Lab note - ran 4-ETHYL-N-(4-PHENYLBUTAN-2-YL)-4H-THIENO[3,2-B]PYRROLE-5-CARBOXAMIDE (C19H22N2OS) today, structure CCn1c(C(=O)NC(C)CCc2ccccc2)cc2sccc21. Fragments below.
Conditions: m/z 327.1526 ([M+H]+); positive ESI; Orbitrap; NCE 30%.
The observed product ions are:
strong (>30%): 152.0523 [C8H10NS+]
medium (5-30%): 91.0537 [C7H7+] 178.0317 [C9H8NOS+]
weak (<5%): 124.0210 [C6H6NS+]
